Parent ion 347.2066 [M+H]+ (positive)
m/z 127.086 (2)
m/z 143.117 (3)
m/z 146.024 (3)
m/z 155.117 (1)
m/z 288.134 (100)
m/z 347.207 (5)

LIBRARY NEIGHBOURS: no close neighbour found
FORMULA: C18H26N4O3
RDBE: 8
SMILES: CC(=O)N1CCCN(C(=O)Nc2ccc(C(=O)NC(C)C)cc2)CC1
INSTRUMENT: Orbitrap ID-X
COLLISION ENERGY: NCE 15
